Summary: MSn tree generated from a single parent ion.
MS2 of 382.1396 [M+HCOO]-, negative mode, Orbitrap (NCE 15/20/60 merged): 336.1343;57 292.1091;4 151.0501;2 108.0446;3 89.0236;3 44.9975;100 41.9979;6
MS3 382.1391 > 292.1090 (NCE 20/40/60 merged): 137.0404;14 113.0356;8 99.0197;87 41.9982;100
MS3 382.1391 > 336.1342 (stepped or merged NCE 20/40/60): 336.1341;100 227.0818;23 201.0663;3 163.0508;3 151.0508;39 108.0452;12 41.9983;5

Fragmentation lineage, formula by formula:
C20H20N3O5- -(C3H6O3)-> C17H14N3O2-
C20H20N3O5- -(CH2O2)-> C19H18N3O3-
Formula	C19H19N3O3
Smiles	Cc1ccc(-c2nc(CCNC(=O)c3ccc(=O)n(C)c3)co2)cc1
